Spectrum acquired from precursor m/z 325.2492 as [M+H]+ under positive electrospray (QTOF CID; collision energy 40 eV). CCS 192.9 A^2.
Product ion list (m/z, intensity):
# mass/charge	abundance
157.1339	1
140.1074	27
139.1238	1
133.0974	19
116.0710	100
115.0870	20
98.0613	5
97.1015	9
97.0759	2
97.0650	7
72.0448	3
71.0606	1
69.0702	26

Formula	C18H32N2O3
Smiles	C1CCCC1C(=O)NCCNC(=O)C(C)OC1CCCC(C)C1
